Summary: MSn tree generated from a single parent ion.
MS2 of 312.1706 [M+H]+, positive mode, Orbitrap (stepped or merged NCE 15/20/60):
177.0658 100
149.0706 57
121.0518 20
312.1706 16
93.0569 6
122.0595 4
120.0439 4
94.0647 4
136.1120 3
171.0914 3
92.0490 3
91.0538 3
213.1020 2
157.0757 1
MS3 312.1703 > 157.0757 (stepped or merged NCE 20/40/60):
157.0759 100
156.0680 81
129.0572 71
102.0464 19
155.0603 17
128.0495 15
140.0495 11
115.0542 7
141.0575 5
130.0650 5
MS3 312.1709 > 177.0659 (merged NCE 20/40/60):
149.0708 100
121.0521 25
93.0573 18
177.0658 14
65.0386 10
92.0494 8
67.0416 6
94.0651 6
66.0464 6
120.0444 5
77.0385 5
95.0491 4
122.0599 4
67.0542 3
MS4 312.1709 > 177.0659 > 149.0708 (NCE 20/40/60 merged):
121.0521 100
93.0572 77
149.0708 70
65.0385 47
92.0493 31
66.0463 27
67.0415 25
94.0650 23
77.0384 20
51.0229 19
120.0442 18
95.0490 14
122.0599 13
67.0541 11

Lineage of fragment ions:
C18H22N3O2+ -(C9H13N)-> C9H9N2O2+ -(CO)-> C8H9N2O+
Formula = C18H21N3O2
Smiles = O=C(Cn1nc(C2CC2)ccc1=O)NCCCc1ccccc1
